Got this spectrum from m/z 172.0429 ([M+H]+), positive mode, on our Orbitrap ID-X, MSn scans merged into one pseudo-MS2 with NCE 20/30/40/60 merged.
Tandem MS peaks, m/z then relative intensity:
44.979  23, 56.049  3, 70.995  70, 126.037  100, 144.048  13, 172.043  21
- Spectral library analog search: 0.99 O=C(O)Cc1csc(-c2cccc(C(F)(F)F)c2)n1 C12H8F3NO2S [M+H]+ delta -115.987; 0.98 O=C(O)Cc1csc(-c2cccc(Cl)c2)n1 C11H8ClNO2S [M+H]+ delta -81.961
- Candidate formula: C7H9NO2S
- Interpreted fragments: 144.048 C6H10NOS+; 126.037 C6H8NS+
- Parent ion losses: CO (carbon monoxide) to 144.048; CH2O2 (formic acid (or H2O + CO)) to 126.037
- Assigned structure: CCc1nc(CC(=O)O)cs1
